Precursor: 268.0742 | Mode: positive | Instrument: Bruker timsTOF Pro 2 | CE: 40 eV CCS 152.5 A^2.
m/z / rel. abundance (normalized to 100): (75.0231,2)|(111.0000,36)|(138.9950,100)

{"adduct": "[M+H]+", "formula": "C13H14ClNO3", "fragments": "138.9950 C7H4ClO+, 111.0000 C6H4Cl+", "rdbe": "7", "groups": "carboxylic acid; amide; benzene ring; piperidine; aryl chloride", "smiles": "O=C(O)C1CCCN(C(=O)c2ccccc2Cl)C1"}
